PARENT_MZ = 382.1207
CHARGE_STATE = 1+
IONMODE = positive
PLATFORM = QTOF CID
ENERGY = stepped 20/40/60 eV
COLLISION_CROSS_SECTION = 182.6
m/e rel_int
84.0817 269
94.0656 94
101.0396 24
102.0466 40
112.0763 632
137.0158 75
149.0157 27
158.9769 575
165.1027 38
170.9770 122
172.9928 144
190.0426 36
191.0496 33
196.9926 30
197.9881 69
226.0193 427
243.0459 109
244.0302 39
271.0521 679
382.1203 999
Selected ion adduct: [M+H]+. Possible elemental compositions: C22H20ClNO3 (+0.7 ppm), C23H15F4N (-1.7 ppm), C8H19F4N9S2 (-1.8 ppm), C17H21Cl2N5O (+2.9 ppm); 135 CHNOPSFCl formulas within 10 ppm. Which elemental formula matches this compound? C17H21Cl2N5O. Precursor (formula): C17H22Cl2N5O+. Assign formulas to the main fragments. 271.0521 C11H13Cl2N4+; 158.9769 C7H5Cl2+; 112.0763 C6H10NO+. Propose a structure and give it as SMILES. O=C(NCc1cn(CCc2cc(Cl)ccc2Cl)nn1)C1CCNCC1.
